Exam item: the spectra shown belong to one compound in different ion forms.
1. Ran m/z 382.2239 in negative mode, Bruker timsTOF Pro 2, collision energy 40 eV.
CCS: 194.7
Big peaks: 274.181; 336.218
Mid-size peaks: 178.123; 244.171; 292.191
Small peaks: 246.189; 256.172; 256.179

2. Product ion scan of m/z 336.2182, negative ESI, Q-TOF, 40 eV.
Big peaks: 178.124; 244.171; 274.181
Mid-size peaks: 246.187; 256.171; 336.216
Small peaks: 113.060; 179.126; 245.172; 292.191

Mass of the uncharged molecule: 337.2257 from 382.2239 as [M+HCOO]-, 337.2255 from 336.2182 as [M-H]-.
What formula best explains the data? C19H31NO4
Fragment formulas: from the [M+HCOO]- precursor, 336.218 C19H30NO4-, 292.191 C17H26NO3-, 274.181 C17H24NO2-, 244.171 C16H22NO-, 178.123 C11H16NO-
Which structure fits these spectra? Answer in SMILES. O=C(NCC1(OCCO)CCOCC1)C12CC3CC(CC(C3)C1)C2
